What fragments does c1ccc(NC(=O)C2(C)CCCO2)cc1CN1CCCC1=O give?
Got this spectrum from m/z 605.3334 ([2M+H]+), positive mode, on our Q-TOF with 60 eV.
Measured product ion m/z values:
- HIGH (>30%): 85.065 [C5H9O+]; 190.122 [C12H16NO+]; 191.119 [C11H15N2O+]; 218.119 [C13H16NO2+]
- MID (5-30%): 106.066 [C7H8N+]; 108.081 [C7H10N+]; 132.082 [C9H10N+]; 162.092 [C10H12NO+]
Collision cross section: 235.1
